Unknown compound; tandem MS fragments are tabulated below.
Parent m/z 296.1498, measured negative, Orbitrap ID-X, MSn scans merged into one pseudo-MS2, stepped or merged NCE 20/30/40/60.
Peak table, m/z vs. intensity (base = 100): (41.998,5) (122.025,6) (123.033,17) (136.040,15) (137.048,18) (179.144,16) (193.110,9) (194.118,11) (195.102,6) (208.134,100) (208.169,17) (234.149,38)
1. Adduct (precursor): [M-H]-
2. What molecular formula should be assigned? C15H23NO5
3. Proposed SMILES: CCCCCCC1=C(C)C(=O)N(C(C(=O)O)C(C)O)C1=O
